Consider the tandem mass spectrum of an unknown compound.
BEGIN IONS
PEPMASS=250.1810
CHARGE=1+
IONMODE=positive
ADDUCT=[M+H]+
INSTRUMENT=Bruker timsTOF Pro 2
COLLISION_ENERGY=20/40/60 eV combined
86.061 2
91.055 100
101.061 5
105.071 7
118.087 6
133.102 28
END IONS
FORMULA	C15H23NO2
GROUPS	amide, methoxy, benzene ring
SMILES	COC(C)CC(=O)NC(c1ccccc1)C(C)C
